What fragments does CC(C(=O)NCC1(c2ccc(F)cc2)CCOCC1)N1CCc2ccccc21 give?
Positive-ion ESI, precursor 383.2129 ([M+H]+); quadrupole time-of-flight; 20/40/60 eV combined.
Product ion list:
30-100%: m/z 146.097
5-30%: m/z 383.214 [C23H28FN2O2+] / 131.074
0-5%: m/z 118.066 [C8H8N+] / 119.073 [C8H9N+] / 130.066
Ion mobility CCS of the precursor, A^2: 193.1
